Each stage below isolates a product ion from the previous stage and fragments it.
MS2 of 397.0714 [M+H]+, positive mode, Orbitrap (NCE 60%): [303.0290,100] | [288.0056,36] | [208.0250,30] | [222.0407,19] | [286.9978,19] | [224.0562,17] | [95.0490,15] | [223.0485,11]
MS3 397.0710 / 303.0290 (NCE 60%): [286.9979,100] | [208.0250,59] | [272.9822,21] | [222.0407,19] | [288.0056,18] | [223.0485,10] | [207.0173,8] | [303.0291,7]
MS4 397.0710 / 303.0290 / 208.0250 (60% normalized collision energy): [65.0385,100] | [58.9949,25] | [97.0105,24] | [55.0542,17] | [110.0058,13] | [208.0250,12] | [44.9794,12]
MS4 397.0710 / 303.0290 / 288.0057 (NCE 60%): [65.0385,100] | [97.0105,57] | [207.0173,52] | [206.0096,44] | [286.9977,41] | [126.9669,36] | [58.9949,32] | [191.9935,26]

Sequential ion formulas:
C17H21N2O3S3+, minus C6H6O gives C11H15N2O2S3+, minus CH5NO2S gives C10H10NS2+
C17H21N2O3S3+, minus C6H6O gives C11H15N2O2S3+, minus CH3 gives C10H12N2O2S3+
Q: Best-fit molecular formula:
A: C17H20N2O3S3
Q: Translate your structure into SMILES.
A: O=S(=O)(NCc1ccc(C)o1)c1cc(-c2nc(C(C)(C)C)cs2)cs1
